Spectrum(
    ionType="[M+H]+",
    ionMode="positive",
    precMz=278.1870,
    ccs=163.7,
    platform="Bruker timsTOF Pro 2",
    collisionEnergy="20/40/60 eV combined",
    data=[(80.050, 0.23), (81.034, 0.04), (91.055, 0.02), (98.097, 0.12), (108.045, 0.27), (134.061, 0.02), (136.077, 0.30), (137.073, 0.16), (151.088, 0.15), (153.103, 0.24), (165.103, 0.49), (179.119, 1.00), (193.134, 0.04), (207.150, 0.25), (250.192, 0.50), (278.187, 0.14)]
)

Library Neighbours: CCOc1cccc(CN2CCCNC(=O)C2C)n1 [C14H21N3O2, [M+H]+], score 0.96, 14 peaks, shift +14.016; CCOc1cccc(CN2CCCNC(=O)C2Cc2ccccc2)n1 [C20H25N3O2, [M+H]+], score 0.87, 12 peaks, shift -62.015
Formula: C15H23N3O2
Fragments: 250.192 C14H24N3O+, 207.150 C12H19N2O+, 179.119 C10H15N2O+, 165.103 C9H13N2O+, 153.103 C8H13N2O+, 136.077 C8H10NO+, 108.045 C6H6NO+, 80.050 C5H6N+
Smiles: CCOc1cccc(CN2CCCNC(=O)C2CC)n1
Name: (3S)-4-[(6-ethoxypyridin-2-yl)methyl]-3-ethyl-1,4-diazepan-2-one
